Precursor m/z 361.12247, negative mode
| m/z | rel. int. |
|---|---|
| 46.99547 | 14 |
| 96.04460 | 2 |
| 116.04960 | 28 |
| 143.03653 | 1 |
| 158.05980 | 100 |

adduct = [M-H]-
neutral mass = 362.1300
formula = C18H22N2O4S
fragments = 46.99547 CH3S-
smiles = c1c(C(C)=O)c2ccccc2n1CCC(=O)NC(CCSC)C(=O)O
name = (2S)-2-[3-(3-acetylindol-1-yl)propanoylamino]-4-methylsulfanylbutanoic acid
instrument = Orbitrap ID-X
collision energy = NCE 60
